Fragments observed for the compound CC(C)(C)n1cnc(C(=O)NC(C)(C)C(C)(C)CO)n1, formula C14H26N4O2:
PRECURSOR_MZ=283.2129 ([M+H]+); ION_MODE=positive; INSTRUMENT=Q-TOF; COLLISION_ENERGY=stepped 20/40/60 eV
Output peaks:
(69.009,3)  (70.041,4)[C2H4N3+]  (96.020,70)[C3H2N3O+]  (113.046,100)[C3H5N4O+]  (169.109,42)[C7H13N4O+]  (283.214,5)[C14H27N4O2+]
Collision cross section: 171.0
